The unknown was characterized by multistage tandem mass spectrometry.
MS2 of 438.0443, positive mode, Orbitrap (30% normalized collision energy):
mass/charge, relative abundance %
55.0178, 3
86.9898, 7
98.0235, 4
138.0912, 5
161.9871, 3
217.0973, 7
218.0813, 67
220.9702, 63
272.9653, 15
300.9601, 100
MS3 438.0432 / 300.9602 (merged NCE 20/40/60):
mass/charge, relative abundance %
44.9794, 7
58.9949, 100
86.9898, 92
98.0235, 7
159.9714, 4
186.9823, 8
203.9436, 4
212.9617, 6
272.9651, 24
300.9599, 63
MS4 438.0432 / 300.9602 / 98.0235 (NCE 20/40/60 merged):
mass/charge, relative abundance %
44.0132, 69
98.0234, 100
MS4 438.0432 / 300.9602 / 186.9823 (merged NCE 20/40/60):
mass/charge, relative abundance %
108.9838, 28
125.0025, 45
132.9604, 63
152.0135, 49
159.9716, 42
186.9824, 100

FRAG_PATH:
C19H18Cl2N3O3S+, minus C8H11NO gives C11H7Cl2N2O2S+, minus C7H3Cl2NS gives C4H4NO2+
C19H18Cl2N3O3S+, minus C8H11NO gives C11H7Cl2N2O2S+, minus C4H2O2S gives C7H5Cl2N2+
Adduct	[M+H]+
Formula	C19H17Cl2N3O3S
Smiles	c1c(NC2=NC(=O)CC(C(=O)Nc3ccc(OCC)cc3)S2)ccc(Cl)c1Cl
